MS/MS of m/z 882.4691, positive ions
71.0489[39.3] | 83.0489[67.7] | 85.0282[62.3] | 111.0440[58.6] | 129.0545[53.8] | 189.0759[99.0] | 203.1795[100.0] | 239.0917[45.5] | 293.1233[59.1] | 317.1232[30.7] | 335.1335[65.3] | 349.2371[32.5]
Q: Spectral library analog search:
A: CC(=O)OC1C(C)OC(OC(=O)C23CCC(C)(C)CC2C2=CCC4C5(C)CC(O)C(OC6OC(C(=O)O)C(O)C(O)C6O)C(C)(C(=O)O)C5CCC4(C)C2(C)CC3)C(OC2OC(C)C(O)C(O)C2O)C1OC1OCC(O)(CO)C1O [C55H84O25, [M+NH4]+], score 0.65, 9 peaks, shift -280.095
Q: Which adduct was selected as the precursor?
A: [M+NH4]+
Q: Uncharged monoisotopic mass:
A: 864.4355
Q: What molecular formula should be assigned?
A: C41H68O19
Q: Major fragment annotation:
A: 203.1795 C15H23+; 189.0759 C8H13O5+; 83.0489 C5H7O+
Q: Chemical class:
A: Prenol lipids / Terpene glycosides
Q: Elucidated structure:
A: C=CC(C)(O)CCC=C(C)CCC=C(C)COC1OC(C)C(OC2OC(C)C(OC3OC(C)C(OC4OC(C)C(OC(C)=O)C(O)C4O)C(O)C3O)C(O)C2O)C(O)C1O
Q: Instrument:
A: Orbitrap ID-X
Q: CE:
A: stepped or merged NCE 15/20/60
